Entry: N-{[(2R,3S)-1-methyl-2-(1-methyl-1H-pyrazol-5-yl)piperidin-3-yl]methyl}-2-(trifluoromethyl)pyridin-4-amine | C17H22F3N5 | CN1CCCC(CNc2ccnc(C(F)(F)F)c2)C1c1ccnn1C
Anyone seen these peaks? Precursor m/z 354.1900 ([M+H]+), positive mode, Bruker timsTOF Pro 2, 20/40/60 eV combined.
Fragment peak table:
354.191 (100)[C17H23F3N5+] 272.138 (3)[C13H17F3N3+] 192.150 (7)[C11H18N3+] 180.150 (10)[C10H18N3+] 175.049 (81)[C7H6F3N2+] 155.042 (40)[C7H5F2N2+] 149.108 (9)[C9H13N2+] 128.031 (3)[C6H4F2N+] 110.097 (5)[C7H12N+] 105.045 (5)[C6H5N2+] 98.097 (7)[C6H12N+] 95.061 (8)[C5H7N2+] 83.061 (4)[C4H7N2+]
